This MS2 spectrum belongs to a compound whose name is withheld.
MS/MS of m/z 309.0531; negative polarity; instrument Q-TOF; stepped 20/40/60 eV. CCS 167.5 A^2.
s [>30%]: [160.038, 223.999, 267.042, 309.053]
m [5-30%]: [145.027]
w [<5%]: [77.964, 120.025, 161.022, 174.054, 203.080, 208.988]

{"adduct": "[M-H]-", "formula": "C11H13F3N2O3S", "smiles": "CC(=O)NCCNS(=O)(=O)c1cccc(C(F)(F)F)c1"}
